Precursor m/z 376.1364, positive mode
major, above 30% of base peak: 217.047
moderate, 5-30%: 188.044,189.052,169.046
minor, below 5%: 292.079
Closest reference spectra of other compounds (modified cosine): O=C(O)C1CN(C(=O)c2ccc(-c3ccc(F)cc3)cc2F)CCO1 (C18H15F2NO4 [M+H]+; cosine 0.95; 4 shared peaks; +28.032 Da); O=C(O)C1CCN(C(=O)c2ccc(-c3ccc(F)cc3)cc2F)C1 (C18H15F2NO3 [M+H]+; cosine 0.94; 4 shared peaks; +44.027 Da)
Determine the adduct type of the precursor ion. [M+H]+
Molecule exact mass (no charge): 375.1282
Elemental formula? C20H19F2NO4
Q: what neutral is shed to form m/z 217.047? C7H13NO3
Groups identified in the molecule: carboxylic acid, amide, benzene ring, aryl fluoride
Any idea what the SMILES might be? O=C(O)CN(C(=O)c1ccc(-c2ccc(F)cc2)cc1F)C1CCOCC1
Instrument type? Bruker timsTOF Pro 2
CE: stepped 20/40/60 eV
Collision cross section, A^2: 187.8
